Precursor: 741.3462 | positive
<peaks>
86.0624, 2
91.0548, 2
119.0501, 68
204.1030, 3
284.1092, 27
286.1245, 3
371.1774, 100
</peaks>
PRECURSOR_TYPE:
[2M+H]+
Which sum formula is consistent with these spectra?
C21H23FN2O3
Moieties:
amide; tertiary amine; benzene ring; morpholine; aryl fluoride
Resolved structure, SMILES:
O=C(c1cccc(CN2CCOCC2)c1)N1CCOc2cccc(F)c2C1
Which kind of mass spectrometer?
Bruker timsTOF Pro 2
Collision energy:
60 eV
CCS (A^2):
254.5
